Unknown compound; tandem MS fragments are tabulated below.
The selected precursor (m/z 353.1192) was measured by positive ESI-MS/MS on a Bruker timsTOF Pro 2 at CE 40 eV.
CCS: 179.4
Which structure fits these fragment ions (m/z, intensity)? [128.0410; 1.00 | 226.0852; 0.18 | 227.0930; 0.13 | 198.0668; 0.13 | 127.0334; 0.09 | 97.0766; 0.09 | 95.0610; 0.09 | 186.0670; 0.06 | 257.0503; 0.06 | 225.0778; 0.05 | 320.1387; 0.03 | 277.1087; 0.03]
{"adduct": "[M+H]+", "formula": "C17H16N6OS", "smiles": "Cc1nc(SCc2nc3c(cnn3-c3ccccc3)c(=O)[nH]2)[nH]c1C", "name": "6-{[(4,5-dimethyl-1H-imidazol-2-yl)sulfanyl]methyl}-1-phenyl-1H,4H,5H-pyrazolo[3,4-d]pyrimidin-4-one"}
